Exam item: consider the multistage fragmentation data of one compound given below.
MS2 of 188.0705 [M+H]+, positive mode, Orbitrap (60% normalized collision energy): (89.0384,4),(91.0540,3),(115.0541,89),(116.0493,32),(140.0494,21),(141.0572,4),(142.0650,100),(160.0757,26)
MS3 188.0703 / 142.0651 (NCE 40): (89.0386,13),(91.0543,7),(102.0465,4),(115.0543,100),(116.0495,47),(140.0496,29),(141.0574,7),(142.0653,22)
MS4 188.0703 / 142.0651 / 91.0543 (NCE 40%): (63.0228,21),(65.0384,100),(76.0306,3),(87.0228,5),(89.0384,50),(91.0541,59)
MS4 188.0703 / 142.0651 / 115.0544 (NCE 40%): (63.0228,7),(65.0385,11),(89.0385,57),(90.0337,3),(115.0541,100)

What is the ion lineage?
C11H10NO2+, minus CH2O2 gives C10H8N+, minus C3HN gives C7H7+
C11H10NO2+, minus CH2O2 gives C10H8N+, minus CHN gives C9H7+
formula	C11H9NO2
smiles	Cc1ccc2nc(C(=O)O)ccc2c1
name	6-methylquinoline-2-carboxylic acid
